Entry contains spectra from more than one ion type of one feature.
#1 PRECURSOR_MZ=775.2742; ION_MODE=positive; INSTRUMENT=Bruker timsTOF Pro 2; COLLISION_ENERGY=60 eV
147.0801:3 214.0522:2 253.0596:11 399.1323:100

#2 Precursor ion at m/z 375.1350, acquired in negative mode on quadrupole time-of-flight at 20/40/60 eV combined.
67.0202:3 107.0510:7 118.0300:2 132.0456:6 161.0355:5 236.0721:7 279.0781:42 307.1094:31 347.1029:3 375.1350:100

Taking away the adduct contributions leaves 376.1425 from 775.2742 as [2M+Na]+; 376.1423 from 375.1350 as [M-H]-.
Question: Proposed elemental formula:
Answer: C22H20N2O4
Question: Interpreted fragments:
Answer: from the [2M+Na]+ precursor, 399.1323 C22H20N2NaO4+, 253.0596 C12H10N2NaO3+, 147.0801 C10H11O+
Question: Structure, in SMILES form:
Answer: c1ccc(C(=O)Nc2cccc(C(=O)NC3CCOc4c(C)cccc43)c2)o1
Question: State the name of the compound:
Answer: N-(3-{[(4S)-8-methyl-3,4-dihydro-2H-1-benzopyran-4-yl]carbamoyl}phenyl)furan-2-carboxamide
